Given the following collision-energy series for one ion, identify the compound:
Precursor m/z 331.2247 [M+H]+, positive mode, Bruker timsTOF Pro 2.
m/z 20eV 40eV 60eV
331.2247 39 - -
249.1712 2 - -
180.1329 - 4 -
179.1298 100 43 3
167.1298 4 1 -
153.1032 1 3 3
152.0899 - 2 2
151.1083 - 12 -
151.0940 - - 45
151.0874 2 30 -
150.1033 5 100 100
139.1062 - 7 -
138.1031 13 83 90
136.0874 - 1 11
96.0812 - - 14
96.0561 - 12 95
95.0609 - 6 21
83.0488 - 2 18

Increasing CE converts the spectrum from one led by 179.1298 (C9H15N4+) to one led by 150.1033 (C8H12N3+).
Question: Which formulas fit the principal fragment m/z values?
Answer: 179.1298 C9H15N4+; 151.0874 C8H11N2O+; 150.1033 C8H12N3+; 138.1031 C7H12N3+; 136.0874 C7H10N3+; 96.0812 C6H10N+; 96.0561 C4H6N3+; 95.0609 C5H7N2+
Question: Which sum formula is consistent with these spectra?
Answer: C17H26N6O
Question: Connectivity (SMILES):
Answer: Cn1nccc1C1OCCC1CNCc1nnc2n1CCCCC2
